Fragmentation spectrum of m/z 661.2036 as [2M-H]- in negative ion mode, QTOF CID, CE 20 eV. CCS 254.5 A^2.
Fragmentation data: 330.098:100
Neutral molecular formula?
C17H17NO6
Precursor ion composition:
C34H33N2O12-
Major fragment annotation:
330.098 C17H16NO6-
